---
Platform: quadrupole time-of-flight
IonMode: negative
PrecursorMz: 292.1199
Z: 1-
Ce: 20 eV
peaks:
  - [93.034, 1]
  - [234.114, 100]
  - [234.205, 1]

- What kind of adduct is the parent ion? [M-H]-
- Which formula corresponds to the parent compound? C15H19NO5
- Assign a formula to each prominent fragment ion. 234.114 C13H16NO3-
- Candidate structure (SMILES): COC1CCCC1NC(=O)c1ccc(OCC(=O)O)cc1
